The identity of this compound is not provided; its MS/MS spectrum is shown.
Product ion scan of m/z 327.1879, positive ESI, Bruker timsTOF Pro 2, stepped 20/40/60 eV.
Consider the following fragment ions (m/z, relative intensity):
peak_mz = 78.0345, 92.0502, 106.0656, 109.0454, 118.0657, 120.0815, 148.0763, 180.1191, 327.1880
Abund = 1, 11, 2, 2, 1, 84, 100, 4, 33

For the [M+H]+ case the neutral comes to 327.1879 - 1.0073 = 326.1806 Da.
Q: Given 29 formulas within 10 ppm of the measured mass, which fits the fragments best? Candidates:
C17H24F2N2O2 +0.1 ppm, 100%
C20H23FN2O +3.6 ppm, 100%
C17H27FN2OS -6.7 ppm, 100%
C15H26N4O2S +9.1 ppm, 99%
Peak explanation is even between C20H23FN2O and C17H24F2N2O2. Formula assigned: C20H23FN2O (+3.6 ppm, RDBE 10).
Taking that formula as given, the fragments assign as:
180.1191 C11H15FN+, loss of C9H9NO
148.0763 C9H10NO+, loss of C11H14FN
Annotation: O=C(CCCc1ccccn1)N1CCCC1Cc1cccc(F)c1, C20H23FN2O
